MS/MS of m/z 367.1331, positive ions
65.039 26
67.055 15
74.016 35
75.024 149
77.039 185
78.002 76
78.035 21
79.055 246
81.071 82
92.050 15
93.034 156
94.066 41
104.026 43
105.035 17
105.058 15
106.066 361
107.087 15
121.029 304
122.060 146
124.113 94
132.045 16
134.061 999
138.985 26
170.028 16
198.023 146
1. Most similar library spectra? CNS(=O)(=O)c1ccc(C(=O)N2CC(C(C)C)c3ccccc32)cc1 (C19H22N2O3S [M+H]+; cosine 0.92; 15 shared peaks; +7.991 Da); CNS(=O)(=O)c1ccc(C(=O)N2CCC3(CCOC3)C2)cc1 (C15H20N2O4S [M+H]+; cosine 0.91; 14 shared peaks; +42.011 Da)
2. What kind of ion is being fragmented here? [M+H]+
3. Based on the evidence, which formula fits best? C17H22N2O5S
4. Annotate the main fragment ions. 134.061 C8H8NO+; 122.060 C7H8NO+; 121.029 C7H5O2+; 106.066 C7H8N+; 93.034 C6H5O+; 79.055 C6H7+; 77.039 C6H5+; 75.024 C6H3+
5. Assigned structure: O=C(O)C1CC2CCCCC2N1C(=O)c1ccc(S(=O)(=O)NC)cc1
6. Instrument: Bruker timsTOF Pro 2
7. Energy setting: 60 eV
8. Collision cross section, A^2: 188.9
